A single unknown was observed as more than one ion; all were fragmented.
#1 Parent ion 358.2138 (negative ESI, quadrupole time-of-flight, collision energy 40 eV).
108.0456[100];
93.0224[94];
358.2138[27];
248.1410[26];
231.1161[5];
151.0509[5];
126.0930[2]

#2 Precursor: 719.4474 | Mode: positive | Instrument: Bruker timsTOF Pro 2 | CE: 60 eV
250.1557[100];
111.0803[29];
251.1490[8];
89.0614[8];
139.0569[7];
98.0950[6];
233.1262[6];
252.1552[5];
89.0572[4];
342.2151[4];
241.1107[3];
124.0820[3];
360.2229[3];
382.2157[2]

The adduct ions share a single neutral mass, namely 359.2211 from 358.2138 as [M-H]-, 359.2201 from 719.4474 as [2M+H]+.
1. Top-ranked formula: C20H29N3O3
2. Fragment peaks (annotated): from the [2M+H]+ precursor, 250.1557 C13H20N3O2+; 111.0803 C7H11O+; 98.0950 C6H12N+
3. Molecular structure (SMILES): CCC1(C)CC1C(=O)N1CC(NC(=O)c2cncc(OC)c2)CCC1C
